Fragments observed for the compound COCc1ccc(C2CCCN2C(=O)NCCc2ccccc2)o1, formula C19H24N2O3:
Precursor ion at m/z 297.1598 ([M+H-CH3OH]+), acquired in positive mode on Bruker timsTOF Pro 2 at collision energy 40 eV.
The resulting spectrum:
High [above 30% of base peak]: 122.0974, 150.0922 | Mid [5-30%]: 81.0339, 94.0658, 105.0708, 120.0818, 122.0608, 148.0767
